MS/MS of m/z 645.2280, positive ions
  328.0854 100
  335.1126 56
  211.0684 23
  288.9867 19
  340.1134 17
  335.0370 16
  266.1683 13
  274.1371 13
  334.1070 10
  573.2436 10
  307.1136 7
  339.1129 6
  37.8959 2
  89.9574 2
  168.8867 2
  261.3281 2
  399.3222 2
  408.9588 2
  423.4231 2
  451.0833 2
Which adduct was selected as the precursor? [2M+Na]+
What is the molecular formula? C15H21NO4S
Compound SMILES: Cc1ccc(CCCC(=O)NC2(C(=O)O)CCOCC2)s1
MS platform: Bruker timsTOF Pro 2
Energy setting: 20/40/60 eV combined
Collision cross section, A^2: 287.1
